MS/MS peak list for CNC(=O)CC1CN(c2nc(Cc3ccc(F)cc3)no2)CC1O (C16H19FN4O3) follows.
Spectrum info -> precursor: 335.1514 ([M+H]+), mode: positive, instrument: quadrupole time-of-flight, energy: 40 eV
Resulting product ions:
185.093 (18), 177.047 (14, C9H6FN2O+), 135.049 (4), 124.076 (3), 111.045 (5), 110.061 (9), 109.046 (100, C7H6F+), 108.045 (4), 92.050 (3), 83.030 (6), 82.066 (4, C5H8N+)
